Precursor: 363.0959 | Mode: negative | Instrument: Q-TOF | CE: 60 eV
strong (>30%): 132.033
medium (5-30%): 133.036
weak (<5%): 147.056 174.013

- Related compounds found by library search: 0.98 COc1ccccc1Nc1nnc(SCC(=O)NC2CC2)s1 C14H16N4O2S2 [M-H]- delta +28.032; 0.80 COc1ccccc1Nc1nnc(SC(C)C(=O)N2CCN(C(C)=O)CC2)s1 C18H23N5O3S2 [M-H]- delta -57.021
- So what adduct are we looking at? [M-H]-
- Molecule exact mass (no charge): 364.1028
- Best-fit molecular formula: C16H20N4O2S2
- In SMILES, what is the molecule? COc1ccccc1Nc1nnc(SCC(=O)NC2CCCC2)s1
